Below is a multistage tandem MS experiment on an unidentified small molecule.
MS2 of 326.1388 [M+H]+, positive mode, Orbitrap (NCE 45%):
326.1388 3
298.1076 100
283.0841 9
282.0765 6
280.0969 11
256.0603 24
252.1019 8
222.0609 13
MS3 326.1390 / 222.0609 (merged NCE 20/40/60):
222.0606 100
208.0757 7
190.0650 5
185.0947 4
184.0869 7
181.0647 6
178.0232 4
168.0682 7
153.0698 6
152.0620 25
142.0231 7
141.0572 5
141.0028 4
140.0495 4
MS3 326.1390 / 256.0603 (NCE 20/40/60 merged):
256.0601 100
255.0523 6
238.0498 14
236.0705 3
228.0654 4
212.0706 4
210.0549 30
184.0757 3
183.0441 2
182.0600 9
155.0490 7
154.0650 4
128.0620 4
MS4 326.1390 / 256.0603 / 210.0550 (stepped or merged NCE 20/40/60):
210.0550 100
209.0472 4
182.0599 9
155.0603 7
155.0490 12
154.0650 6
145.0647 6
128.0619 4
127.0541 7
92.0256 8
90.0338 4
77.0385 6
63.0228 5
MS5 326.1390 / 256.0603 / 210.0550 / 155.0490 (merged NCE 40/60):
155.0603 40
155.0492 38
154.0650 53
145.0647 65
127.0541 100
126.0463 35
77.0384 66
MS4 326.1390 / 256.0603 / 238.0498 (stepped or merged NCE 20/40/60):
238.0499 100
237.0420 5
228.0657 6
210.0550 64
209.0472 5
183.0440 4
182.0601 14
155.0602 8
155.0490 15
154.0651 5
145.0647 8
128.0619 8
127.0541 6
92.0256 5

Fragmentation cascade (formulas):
C19H20NO4+, minus C5H10 gives C14H10NO4+, minus CH2O2 gives C13H8NO2+, minus C2HNO gives C11H7O+
C19H20NO4+, minus C5H10 gives C14H10NO4+, minus H2O gives C14H8NO3+
Formula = C19H19NO4
Smiles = c1(C(=O)OCC)cc2c(=O)c3cc(C(C)C)ccc3oc2nc1C
